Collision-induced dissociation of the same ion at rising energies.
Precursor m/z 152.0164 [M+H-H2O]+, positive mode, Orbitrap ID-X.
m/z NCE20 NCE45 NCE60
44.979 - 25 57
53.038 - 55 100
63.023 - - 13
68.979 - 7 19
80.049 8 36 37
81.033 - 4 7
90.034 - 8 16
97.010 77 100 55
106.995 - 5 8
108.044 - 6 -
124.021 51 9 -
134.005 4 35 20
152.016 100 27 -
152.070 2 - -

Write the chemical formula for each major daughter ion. 134.005 C7H4NS+, 124.021 C6H6NS+, 68.979 C3HS+. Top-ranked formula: C7H7NO2S. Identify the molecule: 5-cyclopropyl-1,3-thiazole-4-carboxylic acid. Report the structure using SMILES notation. O=C(O)c1ncsc1C1CC1.
